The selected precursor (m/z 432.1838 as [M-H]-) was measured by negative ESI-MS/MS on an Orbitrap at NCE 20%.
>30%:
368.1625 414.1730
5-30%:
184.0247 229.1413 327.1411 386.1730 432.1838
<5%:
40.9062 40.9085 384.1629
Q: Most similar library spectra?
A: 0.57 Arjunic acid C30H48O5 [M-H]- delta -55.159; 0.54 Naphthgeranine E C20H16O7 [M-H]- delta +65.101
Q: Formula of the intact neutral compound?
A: C15H27N7O8
Q: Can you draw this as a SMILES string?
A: OCC(NC(=O)C(CC(=O)O)NC(=O)CNC(=O)C(N)CCCN=C(N)N)C(=O)O
Q: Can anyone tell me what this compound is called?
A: Arg-gly-asp-ser
